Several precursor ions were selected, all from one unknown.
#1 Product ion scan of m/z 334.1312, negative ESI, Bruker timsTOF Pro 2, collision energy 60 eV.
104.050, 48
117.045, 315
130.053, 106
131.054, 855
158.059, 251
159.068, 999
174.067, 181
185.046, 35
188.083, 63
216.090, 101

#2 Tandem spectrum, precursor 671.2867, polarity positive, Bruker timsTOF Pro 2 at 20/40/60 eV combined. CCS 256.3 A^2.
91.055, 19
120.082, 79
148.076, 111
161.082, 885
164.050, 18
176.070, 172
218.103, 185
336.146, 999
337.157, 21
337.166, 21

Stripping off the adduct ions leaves 335.1385 from 334.1312 as [M-H]-, 335.1397 from 671.2867 as [2M+H]+.
formula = C18H17N5O2
fragments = from the [M-H]- precursor, 216.090 C10H10N5O-; 159.068 C8H7N4-; 130.053 C8H6N2-; 117.045 C7H5N2-; 104.050 C7H6N-
smiles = O=C(Cc1ccccc1)NCC(=O)Nc1ccc(-c2nnc[nH]2)cc1
name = 2-phenyl-N-({[4-(4H-1,2,4-triazol-3-yl)phenyl]carbamoyl}methyl)acetamide
